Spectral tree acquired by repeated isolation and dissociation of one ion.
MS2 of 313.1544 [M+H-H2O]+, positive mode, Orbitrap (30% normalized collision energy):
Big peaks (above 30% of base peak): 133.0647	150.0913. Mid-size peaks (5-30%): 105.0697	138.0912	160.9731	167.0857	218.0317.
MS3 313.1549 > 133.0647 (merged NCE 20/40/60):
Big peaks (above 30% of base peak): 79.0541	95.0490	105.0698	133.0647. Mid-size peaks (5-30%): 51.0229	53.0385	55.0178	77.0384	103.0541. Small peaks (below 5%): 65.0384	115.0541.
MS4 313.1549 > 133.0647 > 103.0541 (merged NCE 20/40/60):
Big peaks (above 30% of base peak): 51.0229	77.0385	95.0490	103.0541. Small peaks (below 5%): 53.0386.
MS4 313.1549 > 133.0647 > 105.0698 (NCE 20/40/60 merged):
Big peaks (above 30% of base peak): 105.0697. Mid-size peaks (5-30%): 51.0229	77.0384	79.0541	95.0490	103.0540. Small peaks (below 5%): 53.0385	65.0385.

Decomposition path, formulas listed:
C18H21N2O3+ -(C9H12N2O2)-> C9H9O+ -(CH2O)-> C8H7+
C18H21N2O3+ -(C9H12N2O2)-> C9H9O+ -(CO)-> C8H9+
{"formula": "C18H22N2O4", "smiles": "CCOc1ccc(NC(=O)NCC2(O)CCCc3occc32)cc1"}
